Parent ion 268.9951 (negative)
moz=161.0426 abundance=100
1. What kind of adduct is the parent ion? [M-H]-
2. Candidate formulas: C9H10ClF2O3P (-0.1 ppm), C11H10O4S2 (+1.2 ppm), C6H11ClF3O4P (-4.4 ppm), C12H3FN4OS (+4.5 ppm); 23 CHNOPSFCl formulas within 5 ppm
3. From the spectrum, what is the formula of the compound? C11H10O4S2
4. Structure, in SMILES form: CS(=O)(=O)Cc1c(C(=O)O)sc2ccccc12
5. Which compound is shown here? 3-(methanesulfonylmethyl)-1-benzothiophene-2-carboxylic acid
6. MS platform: Orbitrap ID-X
7. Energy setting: NCE 20
